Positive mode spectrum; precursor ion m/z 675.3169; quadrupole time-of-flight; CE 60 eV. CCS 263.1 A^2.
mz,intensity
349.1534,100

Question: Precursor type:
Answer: [2M+Na]+
Question: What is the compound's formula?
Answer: C19H22N2O3
Question: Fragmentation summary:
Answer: 349.1534 C19H22N2NaO3+
Question: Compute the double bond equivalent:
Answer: 10
